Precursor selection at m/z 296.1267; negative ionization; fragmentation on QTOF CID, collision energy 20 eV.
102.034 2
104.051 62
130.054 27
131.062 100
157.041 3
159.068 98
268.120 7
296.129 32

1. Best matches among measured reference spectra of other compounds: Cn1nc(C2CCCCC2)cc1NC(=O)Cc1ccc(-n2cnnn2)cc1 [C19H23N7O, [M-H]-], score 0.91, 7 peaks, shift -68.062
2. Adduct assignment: [M-H]-
3. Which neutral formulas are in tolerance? C14H15N7O (+0.6 ppm), C13H25ClFNOS (+3.5 ppm), C13H19F4NO2 (-4.1 ppm); 27 CHNOPSFCl formulas within 10 ppm
4. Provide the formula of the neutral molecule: C14H15N7O
5. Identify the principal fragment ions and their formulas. 159.068 C8H7N4-, 104.051 C7H6N-
6. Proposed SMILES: Cc1cc(NC(=O)Cc2ccc(-n3cnnn3)cc2)n(C)n1
